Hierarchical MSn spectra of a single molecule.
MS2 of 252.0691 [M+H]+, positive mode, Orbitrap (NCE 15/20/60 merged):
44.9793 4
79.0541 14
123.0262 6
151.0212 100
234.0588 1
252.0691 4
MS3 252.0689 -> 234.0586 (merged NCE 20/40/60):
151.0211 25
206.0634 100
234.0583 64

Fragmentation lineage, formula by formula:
C12H14NO3S+ -(H2O)-> C12H12NO2S+
{"formula": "C12H13NO3S", "smiles": "O=C(NC1(C(=O)O)CC1)c1cc2c(s1)CCC2"}
